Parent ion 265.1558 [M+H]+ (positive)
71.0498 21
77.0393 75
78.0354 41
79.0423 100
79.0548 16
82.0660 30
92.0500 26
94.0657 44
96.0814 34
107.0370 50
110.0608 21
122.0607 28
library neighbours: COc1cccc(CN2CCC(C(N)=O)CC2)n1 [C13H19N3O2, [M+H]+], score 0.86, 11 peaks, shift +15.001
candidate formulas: C11H21FN2O4 (0.0 ppm), C13H25ClO3 (-2.6 ppm), C14H20N2O3 (+4.3 ppm); 12 CHNOPSFCl formulas within 10 ppm
formula: C14H20N2O3
fragments: 107.0370 C6H5NO+, 79.0423 C5H5N+, 77.0393 C6H5+
smiles: COc1cccc(CN2CCC(CC(=O)O)CC2)n1
instrument: Bruker timsTOF Pro 2
collision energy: 60 eV
ccs: 161.3
